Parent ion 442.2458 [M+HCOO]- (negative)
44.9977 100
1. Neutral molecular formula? C22H31N5O2
2. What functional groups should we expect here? amide; methoxy; benzene ring; piperidine; pyrimidine
3. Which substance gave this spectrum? 3-{1-[6-(ETHYLAMINO)PYRIMIDIN-4-YL]PIPERIDIN-4-YL}-N-[(4-METHOXYPHENYL)METHYL]PROPANAMIDE
4. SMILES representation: CCNc1cc(N2CCC(CCC(=O)NCc3ccc(OC)cc3)CC2)ncn1
5. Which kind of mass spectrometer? Orbitrap ID-X
6. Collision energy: NCE 20%
